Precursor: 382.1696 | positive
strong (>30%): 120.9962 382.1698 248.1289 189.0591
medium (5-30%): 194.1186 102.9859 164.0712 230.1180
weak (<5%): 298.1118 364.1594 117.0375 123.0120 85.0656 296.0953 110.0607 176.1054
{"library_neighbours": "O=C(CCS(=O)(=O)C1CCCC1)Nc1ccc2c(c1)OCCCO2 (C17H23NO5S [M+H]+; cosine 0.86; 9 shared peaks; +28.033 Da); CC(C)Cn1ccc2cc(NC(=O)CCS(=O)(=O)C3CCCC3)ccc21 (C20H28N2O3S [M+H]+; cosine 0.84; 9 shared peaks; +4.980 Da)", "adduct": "[M+H]+", "formula": "C19H27NO5S", "fragments": "248.1289 C14H18NO3+, 189.0591 C8H13O3S+, 120.9962 C3H5O3S+", "smiles": "O=C(CCS(=O)(=O)C1CCCC1)Nc1cccc(OCC2CCCO2)c1", "name": "3-(cyclopentanesulfonyl)-N-{3-[(oxolan-2-yl)methoxy]phenyl}propanamide", "instrument": "Bruker timsTOF Pro 2", "collision_energy": "20 eV", "ccs": "192.6"}
